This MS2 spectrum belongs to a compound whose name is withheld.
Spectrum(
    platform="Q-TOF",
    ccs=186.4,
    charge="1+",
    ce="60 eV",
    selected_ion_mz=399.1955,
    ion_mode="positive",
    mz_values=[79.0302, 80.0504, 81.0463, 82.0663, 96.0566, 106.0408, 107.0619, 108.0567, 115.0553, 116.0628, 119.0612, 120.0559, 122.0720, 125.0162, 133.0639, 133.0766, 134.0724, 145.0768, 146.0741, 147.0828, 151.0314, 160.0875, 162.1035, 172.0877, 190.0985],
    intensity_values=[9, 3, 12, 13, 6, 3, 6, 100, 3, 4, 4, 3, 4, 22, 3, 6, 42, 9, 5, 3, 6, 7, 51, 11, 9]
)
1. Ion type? [M+H]+
2. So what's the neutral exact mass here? 398.1873
3. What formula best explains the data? C22H27ClN4O
4. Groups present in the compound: amide; aniline nitrogen; benzene ring; piperidine; aryl chloride
5. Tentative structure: O=C(C1CCN(c2cnccn2)CC1)N1CCCCCC1c1ccc(Cl)cc1
